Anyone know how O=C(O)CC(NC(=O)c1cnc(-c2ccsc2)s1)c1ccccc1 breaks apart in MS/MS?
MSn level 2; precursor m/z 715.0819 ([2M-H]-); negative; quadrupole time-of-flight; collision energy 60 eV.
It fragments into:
Minor (≤ 5 %): 103.0548 [C8H7-] | Intermediate (5–30 %): 147.0448 [C9H7O2-], 190.0511 [C10H8NO3-] | Dominant (> 30 %): 165.9789 [C7H4NS2-], 208.9847 [C8H5N2OS2-], 357.0375 [C17H13N2O3S2-]
